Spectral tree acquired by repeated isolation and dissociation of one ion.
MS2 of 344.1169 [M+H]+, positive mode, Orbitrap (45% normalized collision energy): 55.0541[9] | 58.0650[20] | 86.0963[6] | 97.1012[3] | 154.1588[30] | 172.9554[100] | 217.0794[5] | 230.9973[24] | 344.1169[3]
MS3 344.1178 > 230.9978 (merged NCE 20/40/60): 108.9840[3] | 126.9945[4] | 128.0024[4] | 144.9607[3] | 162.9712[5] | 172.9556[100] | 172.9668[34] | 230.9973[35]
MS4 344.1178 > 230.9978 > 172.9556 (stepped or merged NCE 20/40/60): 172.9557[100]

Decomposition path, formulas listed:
C17H24Cl2NO2+ -(C7H15N)-> C10H9Cl2O2+ -(C3H6O)-> C7H3Cl2O+
Formula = C17H23Cl2NO2
Smiles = CC(CN1C(C)CCCC1C)OC(=O)c1ccc(Cl)cc1Cl
